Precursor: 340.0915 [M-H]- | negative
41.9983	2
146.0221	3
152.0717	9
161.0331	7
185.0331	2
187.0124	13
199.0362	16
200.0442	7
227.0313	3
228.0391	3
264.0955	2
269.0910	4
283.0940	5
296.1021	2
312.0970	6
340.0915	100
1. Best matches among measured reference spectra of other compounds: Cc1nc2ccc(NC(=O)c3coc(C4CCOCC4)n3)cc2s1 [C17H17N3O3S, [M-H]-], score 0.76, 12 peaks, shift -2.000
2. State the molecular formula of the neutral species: C15H14F3N3O3
3. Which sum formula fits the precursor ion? C15H13F3N3O3-
4. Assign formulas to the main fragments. 312.0970 C14H13F3N3O2-, 283.0940 C13H12F3N3O-, 228.0391 C9H5F3N3O-, 187.0124 C7H2F3N2O-, 161.0331 C6H4F3N2-, 152.0717 C8H10NO2-, 146.0221 C6H3F3N-
5. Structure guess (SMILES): O=C(Nc1ccc(C(F)(F)F)nc1)c1coc(C2CCOCC2)n1
6. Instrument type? Orbitrap ID-X
7. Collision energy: merged NCE 20/45/60
